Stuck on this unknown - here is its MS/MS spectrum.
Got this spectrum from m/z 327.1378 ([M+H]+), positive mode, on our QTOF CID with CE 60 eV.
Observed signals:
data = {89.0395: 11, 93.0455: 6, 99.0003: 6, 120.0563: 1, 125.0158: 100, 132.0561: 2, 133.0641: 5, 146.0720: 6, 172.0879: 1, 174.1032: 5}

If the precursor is [M+H]+, then M = 327.1378 - 1.0073 = 326.1305 Da.
53 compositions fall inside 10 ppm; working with C18H19ClN4 (+2.1 ppm; RDBE 11).
So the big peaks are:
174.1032 C10H12N3+, loss of C8H8ClN
146.0720 C8H8N3+, loss of C10H12ClN
133.0641 C7H7N3+, loss of C11H13ClN
125.0158 C7H6Cl+, loss of C11H14N4; chlorobenzyl
89.0395 C7H5+, loss of C11H15ClN4
Cleavage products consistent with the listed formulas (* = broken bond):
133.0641 *C(*)c1nnc2ccccn12
125.0158 *Cc1cccc(Cl)c1
89.0395 *Cc1cccc(*)c1
The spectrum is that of 1-[(3-chlorophenyl)methyl]-3-{[1,2,4]triazolo[4,3-a]pyridin-3-yl}piperidine, C18H19ClN4, SMILES Clc1cccc(CN2CCCC(c3nnc4ccccn34)C2)c1.
